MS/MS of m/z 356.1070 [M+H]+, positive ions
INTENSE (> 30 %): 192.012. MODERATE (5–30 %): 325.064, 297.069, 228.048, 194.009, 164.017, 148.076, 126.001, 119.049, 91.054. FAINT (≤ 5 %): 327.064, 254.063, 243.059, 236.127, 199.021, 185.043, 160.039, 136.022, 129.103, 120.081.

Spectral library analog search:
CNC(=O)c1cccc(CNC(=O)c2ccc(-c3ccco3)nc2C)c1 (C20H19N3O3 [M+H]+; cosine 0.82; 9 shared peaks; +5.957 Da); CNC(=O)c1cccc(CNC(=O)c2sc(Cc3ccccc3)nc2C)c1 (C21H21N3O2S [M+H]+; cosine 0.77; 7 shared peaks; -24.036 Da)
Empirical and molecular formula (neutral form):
C18H17N3O3S
What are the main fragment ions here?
325.064 C17H13N2O3S+, 192.012 C9H6NO2S+, 119.049 C8H7O+
Which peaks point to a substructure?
91.054 = benzyl/tropylium
Functional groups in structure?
amide; benzene ring; furan; thiazole
Identify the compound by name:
5-(2-methyl-1,3-thiazol-4-yl)-N-{[3-(methylcarbamoyl)phenyl]methyl}furan-3-carboxamide
Deduced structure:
CNC(=O)c1cccc(CNC(=O)c2coc(-c3csc(C)n3)c2)c1
Instrument:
Bruker timsTOF Pro 2
Energy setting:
40 eV
CCS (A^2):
178.2
